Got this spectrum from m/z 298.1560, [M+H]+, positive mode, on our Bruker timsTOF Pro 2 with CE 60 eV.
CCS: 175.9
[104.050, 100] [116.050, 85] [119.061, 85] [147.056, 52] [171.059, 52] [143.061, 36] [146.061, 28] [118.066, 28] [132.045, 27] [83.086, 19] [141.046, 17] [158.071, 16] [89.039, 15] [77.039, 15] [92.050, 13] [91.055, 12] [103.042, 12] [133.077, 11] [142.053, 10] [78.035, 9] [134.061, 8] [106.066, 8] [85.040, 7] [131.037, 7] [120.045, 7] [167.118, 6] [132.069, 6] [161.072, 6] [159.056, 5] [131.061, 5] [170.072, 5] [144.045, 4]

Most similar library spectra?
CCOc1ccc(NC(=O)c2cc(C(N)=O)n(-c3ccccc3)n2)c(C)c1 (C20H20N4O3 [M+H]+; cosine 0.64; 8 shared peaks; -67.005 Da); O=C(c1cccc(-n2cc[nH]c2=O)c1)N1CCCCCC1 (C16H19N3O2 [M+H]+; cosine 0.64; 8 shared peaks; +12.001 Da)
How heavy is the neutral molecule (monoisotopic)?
297.1477
Formula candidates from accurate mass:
C17H19N3O2 (+3.4 ppm), C9H24ClN7S (-5.1 ppm), C14H23N3O2S (-8.0 ppm), C12H17F2N7 (-8.8 ppm); 21 CHNOPSFCl formulas within 10 ppm
State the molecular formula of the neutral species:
C17H19N3O2
Formula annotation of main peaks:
147.056 C8H7N2O+; 146.061 C9H8NO+; 119.061 C7H7N2+; 116.050 C8H6N+; 104.050 C7H6N+
Translate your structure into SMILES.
c1cc2cc(OCc3noc(C4CCCCC4)n3)ccc2[nH]1
Best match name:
5-[(5-cyclohexyl-1,2,4-oxadiazol-3-yl)methoxy]-1H-indole
